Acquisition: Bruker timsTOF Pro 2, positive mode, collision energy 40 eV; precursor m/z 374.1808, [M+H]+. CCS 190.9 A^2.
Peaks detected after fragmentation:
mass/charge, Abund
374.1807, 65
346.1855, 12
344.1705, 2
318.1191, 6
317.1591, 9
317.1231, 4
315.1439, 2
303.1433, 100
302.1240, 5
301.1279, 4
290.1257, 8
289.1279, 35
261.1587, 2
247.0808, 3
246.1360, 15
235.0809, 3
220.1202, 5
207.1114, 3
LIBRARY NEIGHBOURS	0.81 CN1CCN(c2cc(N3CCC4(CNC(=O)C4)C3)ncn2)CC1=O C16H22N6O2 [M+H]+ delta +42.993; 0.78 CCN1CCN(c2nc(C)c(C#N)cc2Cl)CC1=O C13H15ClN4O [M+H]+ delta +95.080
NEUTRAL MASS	373.1726
CANDIDATE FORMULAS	C16H22F3N5O2 (+2.6 ppm), C13H26F3N5O2S (-6.5 ppm), C13H23N7O6 (+6.8 ppm); 65 CHNOPSFCl formulas within 10 ppm
FORMULA	C16H22F3N5O2
FRAGMENTS	346.1855 C15H23F3N5O+, 317.1591 C14H20F3N4O+, 303.1433 C13H18F3N4O+, 290.1257 C11H15F3N5O+, 289.1279 C12H16F3N4O+
SMILES	CN1CCN(c2cc(N3CC(C(F)(F)F)OC(C)(C)C3)ncn2)CC1=O
NAME	4-{6-[2,2-dimethyl-6-(trifluoromethyl)morpholin-4-yl]pyrimidin-4-yl}-1-methylpiperazin-2-one
